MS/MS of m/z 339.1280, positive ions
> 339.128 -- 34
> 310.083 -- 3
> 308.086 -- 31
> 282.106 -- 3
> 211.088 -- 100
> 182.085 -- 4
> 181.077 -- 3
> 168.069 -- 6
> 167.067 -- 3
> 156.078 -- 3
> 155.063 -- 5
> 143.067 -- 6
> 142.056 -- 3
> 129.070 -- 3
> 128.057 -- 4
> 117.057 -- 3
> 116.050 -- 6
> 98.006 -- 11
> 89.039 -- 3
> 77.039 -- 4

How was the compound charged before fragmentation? [M+H]+
What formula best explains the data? C18H18N4OS
Neutral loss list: CH5N (methylamine) to 308.086
Key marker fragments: 77.039 = phenyl
Annotated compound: 3-cyclopropyl-N-methyl-1-phenyl-N-[(1,3-thiazol-4-yl)methyl]-1H-pyrazole-5-carboxamide
SMILES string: CN(Cc1cscn1)C(=O)c1cc(C2CC2)nn1-c1ccccc1
MS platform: Bruker timsTOF Pro 2
Collision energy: stepped 20/40/60 eV
Collision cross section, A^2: 179.8
